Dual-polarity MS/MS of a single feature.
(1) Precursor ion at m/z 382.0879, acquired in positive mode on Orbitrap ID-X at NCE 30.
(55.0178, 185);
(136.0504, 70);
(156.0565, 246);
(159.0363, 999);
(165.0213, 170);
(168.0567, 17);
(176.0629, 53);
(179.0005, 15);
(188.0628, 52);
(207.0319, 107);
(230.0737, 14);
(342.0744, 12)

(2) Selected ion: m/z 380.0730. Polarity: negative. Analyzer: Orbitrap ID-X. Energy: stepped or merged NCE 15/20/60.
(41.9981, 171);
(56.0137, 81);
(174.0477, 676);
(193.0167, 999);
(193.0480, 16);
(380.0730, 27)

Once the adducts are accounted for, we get 381.0806 from 382.0879 as [M+H]+; 381.0803 from 380.0730 as [M-H]-.
{"formula": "C16H14ClF2N5O2", "fragments": "from the [M-H]- precursor, 56.0137 C2H2NO-; 41.9981 CNO-", "smiles": "Cn1cc(C(=O)NCCc2nc(-c3ccc(Cl)cc3)no2)c(C(F)F)n1"}
